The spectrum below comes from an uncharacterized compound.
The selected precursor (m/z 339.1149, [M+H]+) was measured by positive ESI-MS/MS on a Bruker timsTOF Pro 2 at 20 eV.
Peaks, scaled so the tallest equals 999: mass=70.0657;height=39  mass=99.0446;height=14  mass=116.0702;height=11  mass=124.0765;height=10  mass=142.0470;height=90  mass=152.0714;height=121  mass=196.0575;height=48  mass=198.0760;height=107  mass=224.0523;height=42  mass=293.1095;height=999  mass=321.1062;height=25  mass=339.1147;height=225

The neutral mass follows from [M+H]+ as 339.1149 - 1.0073 = 338.1076 Da.
Formula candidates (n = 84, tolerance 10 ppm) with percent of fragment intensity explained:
C16H16F2N2O4 -0.6 ppm, 100%
C10H18N4O9 +0.7 ppm, 100%
C11H22N4O4S2 -1.8 ppm, 100%
C10H17F2N6O3P +2.5 ppm, 100%
C11H14N8O5 -3.2 ppm, 100%
Coverage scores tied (C16H16F2N2O4, C10H18N4O9); formula set to C16H16F2N2O4 (-0.6 ppm, RDBE 9).
Fragment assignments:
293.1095 C15H15F2N2O2+, loss of formic acid (or H2O + CO) (CH2O2)
224.0523 C11H8F2NO2+, loss of C5H9NO2
198.0760 C9H12NO4+, loss of C7H5F2N
196.0575 C10H8F2NO+, loss of C6H9NO3
142.0470 C7H6F2N+, loss of C9H11NO4
70.0657 C4H8N+, loss of C12H9F2NO4; pyrrolinium (proline/pyrrolidine immonium)
Substructure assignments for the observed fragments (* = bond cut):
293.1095 *C1(NC(=O)C2CC(=O)N(c3cc(F)cc(F)c3)C2)CCC1
224.0523 *C(=O)C1CC(=O)N(c2cc(F)cc(F)c2)C1
198.0760 *C(=O)CC(*)C(=O)NC1(C(=O)O)CCC1
196.0575 *C1CC(=O)N(c2cc(F)cc(F)c2)C1
Verdict: O=C(NC1(C(=O)O)CCC1)C1CC(=O)N(c2cc(F)cc(F)c2)C1 (formula C16H16F2N2O4).
